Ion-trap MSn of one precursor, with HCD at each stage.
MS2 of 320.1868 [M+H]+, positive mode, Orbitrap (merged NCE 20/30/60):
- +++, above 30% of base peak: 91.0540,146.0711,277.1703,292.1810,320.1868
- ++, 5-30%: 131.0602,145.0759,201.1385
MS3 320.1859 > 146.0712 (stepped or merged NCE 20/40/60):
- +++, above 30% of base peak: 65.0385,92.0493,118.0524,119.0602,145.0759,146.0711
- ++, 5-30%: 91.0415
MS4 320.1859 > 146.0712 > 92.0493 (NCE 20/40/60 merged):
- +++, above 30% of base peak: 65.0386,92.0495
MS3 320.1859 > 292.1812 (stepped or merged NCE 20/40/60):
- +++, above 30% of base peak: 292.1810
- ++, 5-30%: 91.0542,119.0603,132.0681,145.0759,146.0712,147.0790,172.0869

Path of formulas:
C19H22N5+ -(N2)-> C19H22N3+
Q: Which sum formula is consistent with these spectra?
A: C19H21N5
Q: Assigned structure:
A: n1nc(N2CCC(Cc3ccccc3)CC2)n(-c2ccccc2)n1
